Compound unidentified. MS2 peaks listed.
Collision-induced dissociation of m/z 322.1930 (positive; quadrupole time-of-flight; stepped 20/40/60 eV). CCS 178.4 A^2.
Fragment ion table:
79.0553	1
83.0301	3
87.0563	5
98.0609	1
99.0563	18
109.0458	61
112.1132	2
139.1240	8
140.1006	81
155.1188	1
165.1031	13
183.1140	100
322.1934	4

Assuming [M+H]+, what neutral mass results? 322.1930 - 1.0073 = 321.1857 Da.
Got 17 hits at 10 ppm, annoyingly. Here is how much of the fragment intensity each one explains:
C10H24FN9S -0.7 ppm, 91%
C17H24FN3O2 +1.5 ppm, 100%
C14H25F2N3O3 -2.1 ppm, 75%
C12H25ClFN7 +4.1 ppm, 71%
C14H28FN3O2S -9.0 ppm, 75%
Fragment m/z 99.0563 (C4H7N2O+) is derivable from C17H24FN3O2 only; C10H24FN9S lacks the atoms for it.
Most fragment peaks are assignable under C17H24FN3O2, so it is kept (+1.5 ppm, RDBE 7).
Major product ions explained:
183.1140 C9H15N2O2+, loss of C8H10FN
139.1240 C8H15N2+, loss of C9H10FNO2
109.0458 C7H6F+, loss of C10H19N3O2; fluorobenzyl
99.0563 C4H7N2O+, loss of C13H18FNO
87.0563 C3H7N2O+, loss of C14H18FNO
Which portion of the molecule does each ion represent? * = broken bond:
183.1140 *C(=O)NCCN1CCCCCC1=O
109.0458 *Cc1ccc(F)cc1
Our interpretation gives 3-[(4-fluorophenyl)methyl]-3-methyl-1-[2-(2-oxoazepan-1-yl)ethyl]urea (C17H24FN3O2): CN(Cc1ccc(F)cc1)C(=O)NCCN1CCCCCC1=O
